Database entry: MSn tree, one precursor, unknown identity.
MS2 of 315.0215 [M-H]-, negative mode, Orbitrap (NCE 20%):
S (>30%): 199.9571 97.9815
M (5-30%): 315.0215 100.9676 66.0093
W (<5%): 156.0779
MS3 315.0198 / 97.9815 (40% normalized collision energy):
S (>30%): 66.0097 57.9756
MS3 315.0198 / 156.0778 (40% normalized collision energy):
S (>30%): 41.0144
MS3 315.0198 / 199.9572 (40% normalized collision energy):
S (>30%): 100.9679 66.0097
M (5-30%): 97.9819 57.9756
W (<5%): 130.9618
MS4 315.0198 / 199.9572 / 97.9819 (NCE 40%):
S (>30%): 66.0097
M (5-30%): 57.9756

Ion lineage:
C8H10F3N4O2S2-, minus C6H10F3NO2S gives C2N3S-
C8H10F3N4O2S2-, minus C5H9NO2 gives C3HF3N3S2-, minus CHF3S gives C2N3S-
formula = C8H11F3N4O2S2
smiles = CC(CO)CNC(=O)Nc1nnc(SC(F)(F)F)s1
